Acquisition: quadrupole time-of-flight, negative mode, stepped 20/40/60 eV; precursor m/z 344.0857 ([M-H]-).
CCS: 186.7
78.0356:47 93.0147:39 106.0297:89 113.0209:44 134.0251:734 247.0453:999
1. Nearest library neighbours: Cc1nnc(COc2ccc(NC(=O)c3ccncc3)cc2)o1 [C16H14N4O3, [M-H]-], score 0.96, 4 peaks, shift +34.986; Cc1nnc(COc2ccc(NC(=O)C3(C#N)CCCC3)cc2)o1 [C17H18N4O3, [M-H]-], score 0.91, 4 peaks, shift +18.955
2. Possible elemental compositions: C12H19N5O3S2 (+0.1 ppm), C17H13F2N3O3 (+1.4 ppm), C17H16ClF4N (+6.5 ppm); 86 CHNOPSFCl formulas within 10 ppm
3. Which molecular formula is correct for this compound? C17H13F2N3O3
4. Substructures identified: amide; benzene ring; aryl fluoride
5. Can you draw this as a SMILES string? Cc1noc(COc2ccc(NC(=O)c3cc(F)ccc3F)cc2)n1
